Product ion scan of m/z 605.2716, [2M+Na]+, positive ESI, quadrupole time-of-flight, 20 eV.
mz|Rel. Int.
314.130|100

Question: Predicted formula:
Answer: C15H21N3OS
Question: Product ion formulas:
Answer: 314.130 C15H21N3NaOS+
Question: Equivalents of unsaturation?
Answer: 7
